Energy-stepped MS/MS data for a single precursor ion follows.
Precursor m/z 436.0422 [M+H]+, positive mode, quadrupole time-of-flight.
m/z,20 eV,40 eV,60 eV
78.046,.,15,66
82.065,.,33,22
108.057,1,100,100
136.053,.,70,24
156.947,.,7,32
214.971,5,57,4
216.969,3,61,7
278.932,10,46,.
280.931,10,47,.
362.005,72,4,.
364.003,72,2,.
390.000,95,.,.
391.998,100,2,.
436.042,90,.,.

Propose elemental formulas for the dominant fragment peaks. 390.000 C14H17BrNO5S+; 362.005 C13H17BrNO4S+; 278.932 C8H8BrO4S+; 214.971 C8H8BrO2+; 136.053 C8H8O2+; 108.057 C7H8O+; 82.065 C5H8N+; 78.046 C6H6+
Top-ranked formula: C16H22BrNO6S
Structure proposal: CCOC(=O)C1CCN(S(=O)(=O)c2cc(OC)c(Br)cc2OC)CC1
